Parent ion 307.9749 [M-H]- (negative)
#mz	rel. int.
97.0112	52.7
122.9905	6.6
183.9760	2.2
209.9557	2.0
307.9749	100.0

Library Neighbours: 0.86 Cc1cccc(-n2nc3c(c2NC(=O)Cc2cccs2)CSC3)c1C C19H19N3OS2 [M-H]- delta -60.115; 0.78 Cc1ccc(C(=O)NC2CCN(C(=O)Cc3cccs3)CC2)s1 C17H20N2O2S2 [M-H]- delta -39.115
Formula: C13H12BrNOS
Fragments: 122.9905 C6H3OS-, 97.0112 C5H5S-
Smiles: Cc1cc(NC(=O)Cc2cccs2)ccc1Br
Instrument: Orbitrap ID-X
Collision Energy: 20% (normalized)
